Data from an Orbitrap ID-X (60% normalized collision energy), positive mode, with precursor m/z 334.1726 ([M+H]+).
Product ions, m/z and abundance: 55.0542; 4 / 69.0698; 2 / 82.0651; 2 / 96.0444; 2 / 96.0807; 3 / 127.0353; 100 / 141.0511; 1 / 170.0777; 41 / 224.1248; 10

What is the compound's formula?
C18H21F2N3O
SMILES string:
C1CCC(COc2ncc(C)cn2)CN1Cc1cc(F)cc(F)c1
